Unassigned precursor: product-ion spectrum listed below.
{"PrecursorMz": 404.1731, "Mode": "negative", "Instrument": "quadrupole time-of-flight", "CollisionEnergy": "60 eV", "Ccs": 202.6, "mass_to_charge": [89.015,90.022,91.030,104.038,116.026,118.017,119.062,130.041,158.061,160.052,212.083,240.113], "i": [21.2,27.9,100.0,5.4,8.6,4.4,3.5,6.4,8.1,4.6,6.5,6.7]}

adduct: [M-H]-
neutral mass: 405.1801
precursor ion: C22H22N5O3-
fragments: 91.030 C5H3N2-; 90.022 C5H2N2-; 89.015 C5HN2-
formula: C22H23N5O3
rdbe: 14
groups: amide; methoxy; nitrile; benzene ring; morpholine; pyrazole
smiles: COc1cccc(-n2nc(C)c(C3COCCN3C(=O)c3ccc(C#N)[nH]3)c2C)c1
